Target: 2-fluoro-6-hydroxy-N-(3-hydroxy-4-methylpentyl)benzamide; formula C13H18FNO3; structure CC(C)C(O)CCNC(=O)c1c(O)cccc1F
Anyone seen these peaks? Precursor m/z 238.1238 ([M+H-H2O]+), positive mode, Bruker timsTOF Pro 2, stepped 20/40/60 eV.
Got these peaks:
MAJOR (>30%): 139.0195 [C7H4FO2+], 156.0461 [C7H7FNO2+]. MODERATE (5-30%): 83.0287 [C5H4F+], 83.0358 [C4H5NO+], 83.0864 [C6H11+], 100.1128 [C6H14N+], 111.0248 [C6H4FO+], 238.1269 [C13H17FNO2+]. MINOR (<5%): 192.0797.
CCS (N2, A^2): 156.8
